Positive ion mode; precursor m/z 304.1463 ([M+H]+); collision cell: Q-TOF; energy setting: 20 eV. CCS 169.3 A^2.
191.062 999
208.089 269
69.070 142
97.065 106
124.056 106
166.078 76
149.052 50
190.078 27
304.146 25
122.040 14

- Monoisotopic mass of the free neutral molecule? 303.1383
- Which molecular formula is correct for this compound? C16H18FN3O2
- Substructures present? amide, benzene ring, aryl fluoride
- Best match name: N-[(2-fluorophenyl)(5-methyl-1,2,4-oxadiazol-3-yl)methyl]cyclopentanecarboxamide
- Annotated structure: Cc1nc(C(NC(=O)C2CCCC2)c2ccccc2F)no1
